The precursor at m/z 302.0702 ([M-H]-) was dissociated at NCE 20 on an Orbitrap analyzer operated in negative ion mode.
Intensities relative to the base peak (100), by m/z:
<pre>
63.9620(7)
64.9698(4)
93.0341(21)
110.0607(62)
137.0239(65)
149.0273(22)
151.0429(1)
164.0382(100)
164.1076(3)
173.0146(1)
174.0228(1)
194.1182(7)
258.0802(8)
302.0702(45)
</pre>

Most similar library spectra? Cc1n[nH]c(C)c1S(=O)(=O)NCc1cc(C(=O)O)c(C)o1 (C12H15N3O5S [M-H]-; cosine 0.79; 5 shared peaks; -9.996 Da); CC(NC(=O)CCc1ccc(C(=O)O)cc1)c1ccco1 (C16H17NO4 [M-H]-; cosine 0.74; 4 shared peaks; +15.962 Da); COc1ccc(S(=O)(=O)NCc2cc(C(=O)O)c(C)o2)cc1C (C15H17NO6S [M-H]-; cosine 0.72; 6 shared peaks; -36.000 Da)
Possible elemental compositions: C15H14ClN3O2 (+0.1 ppm), C12H17NO6S (-0.6 ppm), C10H15Cl2N7 (+2.9 ppm); 21 CHNOPSFCl formulas within 5 ppm
Elemental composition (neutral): C12H17NO6S
Annotated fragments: 164.0382 C5H10NO3S-, 149.0273 C5H9O3S-, 137.0239 C7H5O3-, 110.0607 C6H8NO-, 93.0341 C6H5O-
Does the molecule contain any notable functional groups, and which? carboxylic acid, sulfonamide, furan
Proposed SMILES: Cc1oc(CNS(=O)(=O)CC2CCCO2)cc1C(=O)O
